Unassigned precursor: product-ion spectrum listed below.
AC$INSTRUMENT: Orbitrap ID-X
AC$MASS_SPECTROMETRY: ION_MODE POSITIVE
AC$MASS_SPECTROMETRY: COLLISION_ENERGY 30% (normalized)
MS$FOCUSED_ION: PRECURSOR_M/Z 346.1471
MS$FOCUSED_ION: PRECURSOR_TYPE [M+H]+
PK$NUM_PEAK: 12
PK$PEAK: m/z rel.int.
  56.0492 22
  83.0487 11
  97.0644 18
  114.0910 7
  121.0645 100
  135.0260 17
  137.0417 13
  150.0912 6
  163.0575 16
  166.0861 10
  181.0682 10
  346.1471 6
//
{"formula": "C19H23NO3S", "smiles": "CC(Oc1ccccc1)C(=O)NCC1(c2cccs2)CCOCC1"}
